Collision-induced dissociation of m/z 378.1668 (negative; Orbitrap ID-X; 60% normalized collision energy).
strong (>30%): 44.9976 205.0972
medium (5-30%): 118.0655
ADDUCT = [M+HCOO]-
NEUTRAL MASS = 333.1689
FORMULA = C17H23N3O4
FRAGMENTS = 118.0655 C8H8N-; 44.9976 CHO2-
SMILES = COC(=O)N1CCc2ccc(NC(=O)NC3CCOCC3)cc2C1
